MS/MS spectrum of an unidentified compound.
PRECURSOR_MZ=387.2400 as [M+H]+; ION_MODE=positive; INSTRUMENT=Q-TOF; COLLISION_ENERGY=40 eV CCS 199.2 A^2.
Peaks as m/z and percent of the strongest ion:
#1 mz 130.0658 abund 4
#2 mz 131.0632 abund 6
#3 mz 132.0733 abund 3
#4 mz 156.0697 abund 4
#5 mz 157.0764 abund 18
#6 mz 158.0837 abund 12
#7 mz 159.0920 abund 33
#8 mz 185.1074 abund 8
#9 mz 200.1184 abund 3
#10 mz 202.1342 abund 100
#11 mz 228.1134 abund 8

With [M+H]+ as the ion type, we get M = 387.2400 - 1.0073 = 386.2327.
52 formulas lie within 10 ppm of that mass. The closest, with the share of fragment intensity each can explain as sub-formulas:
C21H30N4O3 +2.4 ppm, 99%
C19H27FN8 -4.0 ppm, 99%
C16H28F2N8O -7.0 ppm, 93%
Both C21H30N4O3 and C19H27FN8 annotate the same product ions, yet the formula is C21H30N4O3 (+2.4 ppm, RDBE 9).
Identify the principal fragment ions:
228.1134 C13H14N3O+, loss of C8H17NO2
202.1342 C12H16N3+, loss of C9H15NO3
185.1074 C12H13N2+, loss of C9H18N2O3
159.0920 C10H11N2+, loss of C11H20N2O3
158.0837 C10H10N2+, loss of C11H21N2O3
157.0764 C10H9N2+, loss of C11H22N2O3
156.0697 C10H8N2+, loss of C11H23N2O3
131.0632 C8H7N2+, loss of C13H24N2O3
130.0658 C9H8N+, loss of C12H23N3O3
Our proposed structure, COCC(NC(=O)N1CCN(c2cccc3[nH]ccc23)CC1)C1CCOCC1, matches the formula C21H30N4O3.
Isomers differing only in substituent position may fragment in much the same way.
